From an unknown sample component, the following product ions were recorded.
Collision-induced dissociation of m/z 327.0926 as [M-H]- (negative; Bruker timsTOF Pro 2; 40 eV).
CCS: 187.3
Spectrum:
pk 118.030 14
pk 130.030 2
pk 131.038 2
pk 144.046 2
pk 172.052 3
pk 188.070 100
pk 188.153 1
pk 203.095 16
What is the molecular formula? C16H16N4O2S
Resolved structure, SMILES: COc1ccc(-c2nc(CNC(=O)Cc3cccs3)n[nH]2)cc1
Q: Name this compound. N-{[5-(4-methoxyphenyl)-1H-1,2,4-triazol-3-yl]methyl}-2-(thiophen-2-yl)acetamide
